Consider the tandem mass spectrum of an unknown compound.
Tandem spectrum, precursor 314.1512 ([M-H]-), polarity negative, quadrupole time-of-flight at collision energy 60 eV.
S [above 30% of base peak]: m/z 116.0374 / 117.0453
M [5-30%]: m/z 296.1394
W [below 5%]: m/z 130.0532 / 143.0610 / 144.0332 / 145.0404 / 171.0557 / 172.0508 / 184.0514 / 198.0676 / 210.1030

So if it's [M-H]-, the molecule itself is 314.1512 + 1.0073 = 315.1585 Da.
Elemental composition C17H21N3O3 (+0.6 ppm, RDBE 9), picked from 34 formulas within 10 ppm.
Sub-formulas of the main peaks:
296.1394 C17H18N3O2-, loss of water (H2O)
145.0404 C8H5N2O-, loss of C9H15NO2
117.0453 C7H5N2-, loss of C10H15NO3
Substructures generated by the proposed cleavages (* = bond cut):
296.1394 *C1CN(C(=O)c2cc3cccnc3[nH]2)CC2(CCOCC2)C1
145.0404 *C(=O)c1cc2cccnc2[nH]1
117.0453 *c1cc2cccnc2[nH]1
These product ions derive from O=C(c1cc2cccnc2[nH]1)N1CC(O)CC2(CCOCC2)C1, molecular formula C17H21N3O3.
